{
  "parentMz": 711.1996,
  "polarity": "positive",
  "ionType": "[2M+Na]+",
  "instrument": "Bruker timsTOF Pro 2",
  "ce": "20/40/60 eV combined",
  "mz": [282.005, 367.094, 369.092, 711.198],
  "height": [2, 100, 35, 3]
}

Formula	C17H17ClN4O2
Precursor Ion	C34H34Cl2N8NaO4+
